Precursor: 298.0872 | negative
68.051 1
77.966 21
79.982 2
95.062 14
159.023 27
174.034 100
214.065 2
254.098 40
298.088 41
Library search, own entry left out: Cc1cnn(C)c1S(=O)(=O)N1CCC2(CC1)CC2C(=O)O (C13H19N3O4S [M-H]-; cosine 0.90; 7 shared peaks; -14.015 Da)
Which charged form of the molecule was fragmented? [M-H]-
Chemical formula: C12H17N3O4S
Elucidated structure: Cc1cnn(C)c1S(=O)(=O)N1CC2(C)CC1(C(=O)O)C2
Instrument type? Bruker timsTOF Pro 2
CE: 20/40/60 eV combined
Collision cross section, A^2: 162.7
